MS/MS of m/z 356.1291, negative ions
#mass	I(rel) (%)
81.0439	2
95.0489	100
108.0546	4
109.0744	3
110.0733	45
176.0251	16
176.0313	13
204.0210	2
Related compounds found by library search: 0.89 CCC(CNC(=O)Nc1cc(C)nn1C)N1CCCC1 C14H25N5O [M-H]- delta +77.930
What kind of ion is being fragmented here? [M-H]-
Candidate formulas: C18H20ClN5O (+2.1 ppm), C13H28NO6PS (-3.1 ppm), C12H27N3O5S2 (-7.9 ppm), C12H25Cl2N5O3 (+8.2 ppm); 71 CHNOPSFCl formulas within 10 ppm
Give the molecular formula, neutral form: C18H20ClN5O
Neutral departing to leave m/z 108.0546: C13H13ClN2O
Please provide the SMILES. Cc1cc(NC(=O)Cc2c(C)nn(-c3ccc(Cl)cc3)c2C)n(C)n1
Instrument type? Bruker timsTOF Pro 2
Energy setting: 60 eV
Collision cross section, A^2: 196.0
